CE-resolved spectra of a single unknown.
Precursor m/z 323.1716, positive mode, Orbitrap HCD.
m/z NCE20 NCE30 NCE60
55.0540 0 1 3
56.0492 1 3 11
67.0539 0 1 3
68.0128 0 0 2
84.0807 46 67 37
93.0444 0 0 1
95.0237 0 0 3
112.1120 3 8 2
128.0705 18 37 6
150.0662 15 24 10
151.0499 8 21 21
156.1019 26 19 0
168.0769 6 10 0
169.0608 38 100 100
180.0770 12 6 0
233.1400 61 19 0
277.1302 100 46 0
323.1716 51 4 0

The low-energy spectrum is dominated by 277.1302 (C13H17N4O3+), the high-energy spectrum by 169.0608 (C7H9N2O3+).
How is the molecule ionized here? [M+H]+. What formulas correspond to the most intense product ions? 277.1302 C13H17N4O3+, 233.1400 C12H17N4O+, 180.0770 C8H10N3O2+, 169.0608 C7H9N2O3+, 168.0769 C7H10N3O2+, 156.1019 C8H14NO2+, 151.0499 C7H7N2O2+, 150.0662 C7H8N3O+. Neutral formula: C15H22N4O4. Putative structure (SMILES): CCOC(=O)N1CCC(NC(=O)c2cc3n(n2)CCCO3)CC1.
